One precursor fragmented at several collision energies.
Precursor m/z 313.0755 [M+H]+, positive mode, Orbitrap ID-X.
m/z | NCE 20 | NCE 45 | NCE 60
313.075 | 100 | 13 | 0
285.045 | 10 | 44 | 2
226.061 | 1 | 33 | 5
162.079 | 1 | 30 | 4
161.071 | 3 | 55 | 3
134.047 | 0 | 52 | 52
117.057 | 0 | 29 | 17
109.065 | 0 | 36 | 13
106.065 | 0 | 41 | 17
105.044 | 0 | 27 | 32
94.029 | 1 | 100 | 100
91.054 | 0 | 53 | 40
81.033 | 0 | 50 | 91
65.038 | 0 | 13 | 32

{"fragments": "285.045 C13H9N4O2S+; 109.065 C7H9O+; 91.054 C7H7+; 65.038 C5H5+", "formula": "C15H12N4O2S", "smiles": "CCOc1cccc(-c2nn3c(-c4ccco4)nnc3s2)c1"}
